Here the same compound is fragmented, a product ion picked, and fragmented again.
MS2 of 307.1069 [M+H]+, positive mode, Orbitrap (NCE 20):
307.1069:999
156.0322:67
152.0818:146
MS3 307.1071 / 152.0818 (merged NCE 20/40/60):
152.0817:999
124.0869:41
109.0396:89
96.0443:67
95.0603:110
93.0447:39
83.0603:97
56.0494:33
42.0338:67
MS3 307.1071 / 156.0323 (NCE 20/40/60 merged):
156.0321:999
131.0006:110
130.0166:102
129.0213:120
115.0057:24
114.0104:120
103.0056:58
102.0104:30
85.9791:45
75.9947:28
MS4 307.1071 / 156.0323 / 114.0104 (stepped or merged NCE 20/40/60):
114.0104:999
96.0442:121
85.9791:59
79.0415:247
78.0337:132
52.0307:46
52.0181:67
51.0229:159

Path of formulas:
C13H16ClN6O+, minus C6H6ClN3 gives C7H10N3O+
C13H16ClN6O+, minus C7H9N3O gives C6H7ClN3+, minus CH2N2 gives C5H5ClN+
Q: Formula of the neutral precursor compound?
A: C13H15ClN6O
Q: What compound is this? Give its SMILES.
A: COc1ccnc(N2CCN(c3ncc(Cl)cn3)CC2)n1
Q: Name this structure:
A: 2-[4-(5-chloropyrimidin-2-yl)piperazin-1-yl]-4-methoxypyrimidine
